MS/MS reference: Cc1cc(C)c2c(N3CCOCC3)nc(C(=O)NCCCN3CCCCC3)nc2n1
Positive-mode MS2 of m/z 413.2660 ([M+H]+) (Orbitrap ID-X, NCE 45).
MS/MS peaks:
+ (<5%) at m/z 96.080 [C6H10N+], 122.096 [C8H12N+], 151.123 [C9H15N2+], 243.124 [C13H15N4O+], 261.134, 326.197 [C18H24N5O+].
++ (5-30%) at m/z 98.096 [C6H12N+], 124.112 [C8H14N+], 126.127 [C8H16N+], 179.117, 245.139 [C13H17N4O+], 273.135 [C14H17N4O2+], 413.266 [C22H33N6O2+].
+++ (>30%) at m/z 300.145 [C15H18N5O2+], 328.177 [C17H22N5O2+].
